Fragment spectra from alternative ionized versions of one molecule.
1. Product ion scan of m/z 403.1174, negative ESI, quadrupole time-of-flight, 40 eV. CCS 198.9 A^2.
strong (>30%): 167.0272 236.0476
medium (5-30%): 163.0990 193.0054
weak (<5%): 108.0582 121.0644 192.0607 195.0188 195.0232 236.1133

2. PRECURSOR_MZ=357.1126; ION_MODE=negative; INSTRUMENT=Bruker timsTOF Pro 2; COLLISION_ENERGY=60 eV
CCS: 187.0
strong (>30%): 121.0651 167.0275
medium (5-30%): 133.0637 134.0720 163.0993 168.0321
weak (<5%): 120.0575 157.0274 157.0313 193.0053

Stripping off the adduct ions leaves 358.1192 from 403.1174 as [M+HCOO]-; 358.1199 from 357.1126 as [M-H]-.
FORMULA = C18H19ClN4O2
FRAGMENTS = from the [M+HCOO]- precursor, 236.0476 C12H11ClNO2-, 193.0054 C10H6ClO2-, 167.0272 C9H8ClO-, 163.0990 C8H11N4-, 121.0644 C8H9O-
SMILES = O=C(C1CCOc2ccc(Cl)cc21)N1CCn2c(nnc2C2CC2)C1
NAME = 7-(6-chloro-3,4-dihydro-2H-1-benzopyran-4-carbonyl)-3-cyclopropyl-5H,6H,7H,8H-[1,2,4]triazolo[4,3-a]pyrazine
